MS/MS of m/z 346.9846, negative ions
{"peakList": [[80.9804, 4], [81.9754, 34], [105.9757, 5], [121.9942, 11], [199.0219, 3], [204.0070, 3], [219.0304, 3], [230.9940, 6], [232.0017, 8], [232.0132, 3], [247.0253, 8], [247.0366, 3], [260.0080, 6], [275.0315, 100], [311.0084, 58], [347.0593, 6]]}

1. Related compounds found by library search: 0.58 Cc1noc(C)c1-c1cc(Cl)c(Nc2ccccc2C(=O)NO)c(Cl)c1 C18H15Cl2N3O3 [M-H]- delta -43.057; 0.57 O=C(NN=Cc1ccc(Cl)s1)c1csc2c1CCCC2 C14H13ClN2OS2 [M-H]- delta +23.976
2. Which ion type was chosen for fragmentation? [M+Cl]-
3. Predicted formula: C13H13ClN2OS2
4. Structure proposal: CCc1c(C(=O)NN=Cc2ccc(Cl)s2)csc1C
5. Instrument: Orbitrap ID-X, MSn scans merged into one pseudo-MS2
6. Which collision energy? stepped or merged NCE 15/20/40/60
